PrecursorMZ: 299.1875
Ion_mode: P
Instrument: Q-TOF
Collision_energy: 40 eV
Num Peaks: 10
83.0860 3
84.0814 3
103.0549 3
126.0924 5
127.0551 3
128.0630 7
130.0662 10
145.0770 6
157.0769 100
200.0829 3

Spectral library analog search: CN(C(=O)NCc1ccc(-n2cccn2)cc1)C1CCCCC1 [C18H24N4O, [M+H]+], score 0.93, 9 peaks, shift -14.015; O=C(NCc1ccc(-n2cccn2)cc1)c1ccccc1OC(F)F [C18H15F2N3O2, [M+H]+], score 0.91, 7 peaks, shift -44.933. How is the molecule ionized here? [M+H]+. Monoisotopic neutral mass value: 298.1794. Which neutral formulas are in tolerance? C17H22N4O (+2.9 ppm), C12H22F4N4 (+7.3 ppm), C16H26O5 (+7.4 ppm); 16 CHNOPSFCl formulas within 10 ppm. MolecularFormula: C17H22N4O. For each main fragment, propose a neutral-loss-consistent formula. 157.0769 C10H9N2+, 145.0770 C9H9N2+, 126.0924 C7H12NO+. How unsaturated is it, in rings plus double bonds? 9. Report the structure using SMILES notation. CC1(C)CCCN1C(=O)NCc1ccc(-n2cccn2)cc1.
